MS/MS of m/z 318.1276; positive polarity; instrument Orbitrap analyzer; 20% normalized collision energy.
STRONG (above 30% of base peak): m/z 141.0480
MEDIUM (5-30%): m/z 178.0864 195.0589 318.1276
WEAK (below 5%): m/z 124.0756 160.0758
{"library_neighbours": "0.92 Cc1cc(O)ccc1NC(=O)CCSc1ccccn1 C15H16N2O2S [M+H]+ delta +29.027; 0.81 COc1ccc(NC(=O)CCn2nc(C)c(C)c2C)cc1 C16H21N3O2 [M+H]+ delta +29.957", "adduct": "[M+H]+", "candidate_formulas": "C8H21ClFN7OS (+0.8 ppm), C11H22F3N3S2 (-1.3 ppm), C16H19N3O2S (+1.7 ppm), C15H24ClNO2S (-4.1 ppm), C13H18ClF2N5 (-4.9 ppm); 23 CHNOPSFCl formulas within 5 ppm", "formula": "C16H19N3O2S", "fragments": "195.0589 C9H11N2OS+; 178.0864 C10H12NO2+; 141.0480 C6H9N2S+", "rdbe": "9", "groups": "amide, methoxy, thioether, benzene ring, pyrimidine", "smiles": "COc1ccccc1NC(=O)CCSc1nc(C)cc(C)n1"}
